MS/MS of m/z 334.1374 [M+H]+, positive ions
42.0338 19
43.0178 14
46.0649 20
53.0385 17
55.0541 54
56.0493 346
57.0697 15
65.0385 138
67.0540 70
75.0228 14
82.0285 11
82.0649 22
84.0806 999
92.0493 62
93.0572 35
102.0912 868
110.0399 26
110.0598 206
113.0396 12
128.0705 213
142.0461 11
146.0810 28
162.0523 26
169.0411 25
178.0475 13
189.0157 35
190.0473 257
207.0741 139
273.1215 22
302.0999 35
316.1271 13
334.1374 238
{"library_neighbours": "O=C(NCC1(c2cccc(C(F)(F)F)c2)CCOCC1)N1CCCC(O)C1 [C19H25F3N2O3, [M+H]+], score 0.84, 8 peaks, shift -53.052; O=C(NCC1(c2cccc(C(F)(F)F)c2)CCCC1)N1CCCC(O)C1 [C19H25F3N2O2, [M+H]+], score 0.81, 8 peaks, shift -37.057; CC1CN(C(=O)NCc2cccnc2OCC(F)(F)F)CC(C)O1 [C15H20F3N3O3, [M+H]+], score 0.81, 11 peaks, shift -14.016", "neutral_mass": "333.1300", "formula": "C14H18F3N3O3", "groups": "alcohol; urea; pyridine; piperidine; trifluoromethyl", "smiles": "C1CCN(C(=O)NCc2cccnc2OCC(F)(F)F)CC1O", "name": "3-hydroxy-N-{[2-(2,2,2-trifluoroethoxy)pyridin-3-yl]methyl}piperidine-1-carboxamide", "instrument": "Orbitrap ID-X, MSn scans merged into one pseudo-MS2", "collision_energy": "NCE 20/30/40/60 merged"}
